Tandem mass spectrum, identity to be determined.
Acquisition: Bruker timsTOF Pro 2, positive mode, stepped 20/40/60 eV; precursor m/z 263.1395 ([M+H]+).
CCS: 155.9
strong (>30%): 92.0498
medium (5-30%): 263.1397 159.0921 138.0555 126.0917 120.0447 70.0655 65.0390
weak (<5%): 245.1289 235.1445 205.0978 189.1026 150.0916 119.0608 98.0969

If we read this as [M+H]+, the neutral should be 263.1395 - 1.0073 = 262.1322 Da.
Only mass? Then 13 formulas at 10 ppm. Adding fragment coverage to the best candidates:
C14H18N2O3 +1.8 ppm, 100%
C8H19N6O2P +5.8 ppm, 90%
C7H15FN8O2 +7.7 ppm, 88%
Most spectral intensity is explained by C14H18N2O3; it sits at +1.8 ppm with RDBE 7.
Fragment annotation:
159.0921 C10H11N2+, loss of C4H8O3
126.0917 C7H12NO+, loss of C7H7NO2
120.0447 C7H6NO+, loss of C7H13NO2
92.0498 C6H6N+, loss of C8H13NO3
70.0655 C4H8N+, loss of C10H11NO3
Substructure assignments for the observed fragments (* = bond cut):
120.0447 *C(=O)c1cccc(C)n1
92.0498 *c1cccc(C)n1
70.0655 *CN(*)C1CC1
Identified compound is 3-[N-cyclopropyl-1-(6-methylpyridin-2-yl)formamido]-2-methylpropanoic acid; C14H18N2O3; Cc1cccc(C(=O)N(CC(C)C(=O)O)C2CC2)n1
Stereo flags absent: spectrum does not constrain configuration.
